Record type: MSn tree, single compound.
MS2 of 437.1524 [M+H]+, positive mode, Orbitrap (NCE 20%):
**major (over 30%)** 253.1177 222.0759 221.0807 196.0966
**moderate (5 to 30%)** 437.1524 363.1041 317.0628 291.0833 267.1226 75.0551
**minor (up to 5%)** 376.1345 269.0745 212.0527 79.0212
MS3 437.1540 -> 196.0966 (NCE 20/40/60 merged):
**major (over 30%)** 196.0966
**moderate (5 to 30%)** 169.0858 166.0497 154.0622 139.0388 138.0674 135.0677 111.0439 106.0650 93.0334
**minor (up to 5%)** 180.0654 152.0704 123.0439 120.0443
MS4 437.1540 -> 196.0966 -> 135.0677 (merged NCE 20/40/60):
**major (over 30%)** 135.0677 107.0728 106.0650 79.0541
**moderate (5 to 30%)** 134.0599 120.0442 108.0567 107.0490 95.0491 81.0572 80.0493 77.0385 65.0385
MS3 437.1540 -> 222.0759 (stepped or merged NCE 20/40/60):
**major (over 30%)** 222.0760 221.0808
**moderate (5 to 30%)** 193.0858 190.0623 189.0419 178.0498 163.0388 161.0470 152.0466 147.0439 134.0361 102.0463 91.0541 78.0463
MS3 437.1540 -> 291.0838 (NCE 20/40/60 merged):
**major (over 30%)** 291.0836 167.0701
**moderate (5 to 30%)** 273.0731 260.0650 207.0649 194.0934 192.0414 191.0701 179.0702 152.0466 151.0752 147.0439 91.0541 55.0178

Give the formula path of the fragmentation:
C18H24F3N2O7+ -(C8H10F3NO4)-> C10H14NO3+ -(C2H5O2)-> C8H9NO+
C18H24F3N2O7+ -(C7H12F3NO3)-> C11H12NO4+
C18H24F3N2O7+ -(C5H10N2O3)-> C13H14F3O4+
Which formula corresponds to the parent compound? C18H23F3N2O7. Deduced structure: CCOC(=O)C1C(c2cc(OC)c(OC)c(OC)c2)NC(=O)N(C)C1(O)C(F)(F)F. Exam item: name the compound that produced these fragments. ethyl 6-hydroxy-1-methyl-2-oxo-6-(trifluoromethyl)-4-(3,4,5-trimethoxyphenyl)hexahydro-5-pyrimidinecarboxylate.
